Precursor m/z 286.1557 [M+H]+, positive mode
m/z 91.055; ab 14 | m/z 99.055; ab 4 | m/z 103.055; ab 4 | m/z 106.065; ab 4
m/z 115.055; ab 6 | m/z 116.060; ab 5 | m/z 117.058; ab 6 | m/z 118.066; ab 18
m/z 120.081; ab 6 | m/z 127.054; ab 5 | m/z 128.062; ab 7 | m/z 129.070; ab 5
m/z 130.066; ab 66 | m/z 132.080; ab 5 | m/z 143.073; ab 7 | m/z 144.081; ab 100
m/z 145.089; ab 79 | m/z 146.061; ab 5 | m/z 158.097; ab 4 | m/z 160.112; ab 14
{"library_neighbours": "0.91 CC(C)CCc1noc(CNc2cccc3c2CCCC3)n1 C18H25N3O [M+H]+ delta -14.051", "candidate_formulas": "C16H19N3O2 (+2.4 ppm), C14H24NO3P (-3.4 ppm), C11H19F4N3O (+7.0 ppm), C9H16FN9O (+7.9 ppm), C9H24FN5S2 (+9.5 ppm); 20 CHNOPSFCl formulas within 10 ppm", "formula": "C16H19N3O2", "fragments": "160.112 C11H14N+, 145.089 C10H11N+, 144.081 C10H10N+, 143.073 C10H9N+, 130.066 C9H8N+, 128.062 C10H8+, 118.066 C8H8N+, 91.055 C7H7+", "diagnostic_ions": "91.055 = benzyl/tropylium", "groups": "amide, aniline nitrogen, benzene ring", "smiles": "N(C(=O)CNc1cccc2c1CCCC2)c1cc(C)on1", "instrument": "Bruker timsTOF Pro 2", "collision_energy": "60 eV", "ccs": "171.2"}
